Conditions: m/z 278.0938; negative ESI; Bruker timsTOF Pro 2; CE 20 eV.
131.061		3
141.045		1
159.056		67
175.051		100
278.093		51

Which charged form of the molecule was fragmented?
[M-H]-
Candidate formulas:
C9H18F4NO2P (-0.2 ppm), C7H15FN7O2P (+0.7 ppm), C10H18ClF4NO (-0.8 ppm), C16H13N3O2 (+1.1 ppm), C9H13N9S (-1.4 ppm); 26 CHNOPSFCl formulas within 10 ppm
Molecular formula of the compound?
C16H13N3O2
Which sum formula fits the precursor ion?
C16H12N3O2-
Contained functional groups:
amide; benzene ring
Report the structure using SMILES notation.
Cc1ccccc1C(=O)Nc1nonc1-c1ccccc1
Chemical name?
2-methyl-N-(4-phenyl-1,2,5-oxadiazol-3-yl)benzamide
